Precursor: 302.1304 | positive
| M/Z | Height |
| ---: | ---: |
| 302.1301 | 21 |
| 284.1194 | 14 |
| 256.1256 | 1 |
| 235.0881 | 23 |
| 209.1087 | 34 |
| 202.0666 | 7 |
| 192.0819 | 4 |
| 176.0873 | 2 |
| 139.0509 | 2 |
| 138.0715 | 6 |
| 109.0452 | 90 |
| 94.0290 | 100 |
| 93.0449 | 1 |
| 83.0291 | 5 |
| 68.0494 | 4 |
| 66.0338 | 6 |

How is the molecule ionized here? [M+H]+
Which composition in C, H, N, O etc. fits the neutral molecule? C16H16FN3O2
Fragment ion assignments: 284.1194 C16H15FN3O+; 235.0881 C12H12FN2O2+; 209.1087 C11H14FN2O+; 109.0452 C7H6F+; 94.0290 C5H4NO+
Diagnostic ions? 109.0452 = fluorobenzyl
Resolved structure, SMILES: O=C(NC1CCN(Cc2ccc(F)cc2)C1=O)c1ccc[nH]1
Proposed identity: N-{1-[(4-fluorophenyl)methyl]-2-oxopyrrolidin-3-yl}-1H-pyrrole-2-carboxamide
Instrument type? Bruker timsTOF Pro 2
Energy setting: 20/40/60 eV combined
CCS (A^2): 171.1
